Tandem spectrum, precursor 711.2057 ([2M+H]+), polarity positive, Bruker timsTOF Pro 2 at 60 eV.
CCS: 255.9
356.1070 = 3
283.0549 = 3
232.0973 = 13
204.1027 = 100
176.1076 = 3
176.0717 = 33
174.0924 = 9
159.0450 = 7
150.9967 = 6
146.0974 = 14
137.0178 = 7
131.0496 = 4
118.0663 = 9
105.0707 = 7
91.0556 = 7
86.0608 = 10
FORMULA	C18H17N3O3S
FRAGMENTS	204.1027 C12H14NO2+; 176.0717 C10H10NO2+; 174.0924 C11H12NO+; 146.0974 C10H12N+; 137.0178 C6H5N2S+; 118.0663 C8H8N+; 91.0556 C7H7+; 86.0608 C4H8NO+
RDBE	12
SMILES	CCN1C(=O)COC(c2nc(-c3cccs3)no2)C1c1ccccc1
